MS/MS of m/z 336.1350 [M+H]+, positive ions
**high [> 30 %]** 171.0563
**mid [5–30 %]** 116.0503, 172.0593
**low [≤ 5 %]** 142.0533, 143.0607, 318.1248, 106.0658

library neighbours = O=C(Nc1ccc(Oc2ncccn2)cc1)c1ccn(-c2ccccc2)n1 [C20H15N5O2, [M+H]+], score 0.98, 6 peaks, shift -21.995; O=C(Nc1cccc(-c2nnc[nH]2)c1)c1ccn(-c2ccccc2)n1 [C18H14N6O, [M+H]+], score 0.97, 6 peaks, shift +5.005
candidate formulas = C19H17N3O3 (+2.2 ppm), C11H21N5O5S (+4.1 ppm), C10H22N7O2PS (-4.8 ppm), C19H17F4N (-5.9 ppm), C19H20ClF2N (+7.4 ppm); 60 CHNOPSFCl formulas within 10 ppm
formula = C19H17N3O3
fragments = 171.0563 C10H7N2O+; 142.0533 C9H6N2+; 116.0503 C8H6N+
smiles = O=C(O)CCc1ccc(NC(=O)c2ccn(-c3ccccc3)n2)cc1
name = 3-[4-(1-phenyl-1H-pyrazole-3-amido)phenyl]propanoic acid
instrument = Bruker timsTOF Pro 2
collision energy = 40 eV
ccs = 188.3
